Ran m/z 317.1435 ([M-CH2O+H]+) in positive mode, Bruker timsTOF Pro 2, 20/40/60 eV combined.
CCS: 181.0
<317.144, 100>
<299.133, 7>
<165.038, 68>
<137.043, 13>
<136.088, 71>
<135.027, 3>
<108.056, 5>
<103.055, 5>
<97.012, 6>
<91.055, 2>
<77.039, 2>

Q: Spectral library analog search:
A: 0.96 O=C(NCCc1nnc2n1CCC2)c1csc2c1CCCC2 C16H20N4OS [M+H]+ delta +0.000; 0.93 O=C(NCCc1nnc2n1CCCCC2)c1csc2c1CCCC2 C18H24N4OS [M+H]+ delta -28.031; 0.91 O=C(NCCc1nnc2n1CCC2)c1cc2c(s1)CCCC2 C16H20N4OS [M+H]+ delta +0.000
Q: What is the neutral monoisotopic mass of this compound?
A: 346.1463
Q: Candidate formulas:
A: C17H22N4O2S (+1.3 ppm), C12H25F3N4S2 (-1.4 ppm), C21H24ClFO (-9.2 ppm); 69 CHNOPSFCl formulas within 10 ppm
Q: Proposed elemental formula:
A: C17H22N4O2S
Q: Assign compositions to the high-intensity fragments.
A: 299.133 C16H19N4S+, 165.038 C9H9OS+, 136.088 C7H10N3+, 97.012 C5H5S+
Q: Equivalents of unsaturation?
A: 9
Q: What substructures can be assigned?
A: amide, piperidine, thiophene, pyrazole
Q: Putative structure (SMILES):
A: CC(=O)NCc1ccc(C(=O)N2CCCC(n3cc(C)cn3)C2)s1
